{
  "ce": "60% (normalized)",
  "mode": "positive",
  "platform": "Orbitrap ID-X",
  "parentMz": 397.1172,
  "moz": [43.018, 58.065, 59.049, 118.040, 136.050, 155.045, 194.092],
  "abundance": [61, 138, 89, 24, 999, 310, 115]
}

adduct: [M+H]+
formula: C19H17ClN6O2
fragments: 194.092 C9H12N3O2+; 136.050 C6H6N3O+; 58.065 C3H8N+
rdbe: 14
groups: amide, ketone, nitrile, benzene ring, pyrazole, aryl chloride
smiles: C(=O)(NC(C)Cn1ccc(-c2ccc(C#N)c(Cl)c2)n1)c1cc(C(C)=O)n[nH]1
